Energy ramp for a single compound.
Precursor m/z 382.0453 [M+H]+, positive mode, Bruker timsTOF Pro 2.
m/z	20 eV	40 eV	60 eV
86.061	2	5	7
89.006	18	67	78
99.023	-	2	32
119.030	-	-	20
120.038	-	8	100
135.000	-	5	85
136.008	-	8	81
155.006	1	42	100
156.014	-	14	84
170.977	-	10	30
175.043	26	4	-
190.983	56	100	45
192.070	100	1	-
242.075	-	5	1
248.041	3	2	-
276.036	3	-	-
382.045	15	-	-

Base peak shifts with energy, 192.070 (C7H14NO3S+) first, then 155.006 (C8H5ClF+) at the top of the ramp.
1. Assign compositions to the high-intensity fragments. 192.070 C7H14NO3S+; 190.983 C8H6Cl2F+; 175.043 C7H11O3S+; 155.006 C8H5ClF+; 120.038 C8H5F+; 119.030 C8H4F+; 89.006 C3H5OS+
2. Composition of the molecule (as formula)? C15H18Cl2FNO3S
3. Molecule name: 2-(cyclopropanesulfonyl)-N-[1-(2,6-dichloro-3-fluorophenyl)ethyl]-2-methylpropanamide
4. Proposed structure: CC(C)(C(=O)NC(C)c1c(Cl)ccc(F)c1Cl)S(=O)(=O)C1CC1
